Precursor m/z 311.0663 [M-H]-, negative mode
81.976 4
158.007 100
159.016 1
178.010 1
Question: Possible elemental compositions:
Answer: C11H13ClN6O3 (-0.6 ppm), C12H16F3O4P (-0.8 ppm), C17H13FN2OS (+1.0 ppm), C8H17Cl2F3N4O (+1.4 ppm), C16H15ClF2O2 (+2.3 ppm); 73 CHNOPSFCl formulas within 10 ppm
Question: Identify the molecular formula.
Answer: C17H13FN2OS
Question: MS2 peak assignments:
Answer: 158.007 C9H4NS-, 81.976 C3NS-
Question: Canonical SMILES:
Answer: n1c(-c2ccccc2F)csc1CNC(=O)c1ccccc1
Question: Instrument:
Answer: Bruker timsTOF Pro 2
Question: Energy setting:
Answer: 40 eV
Question: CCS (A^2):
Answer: 176.4
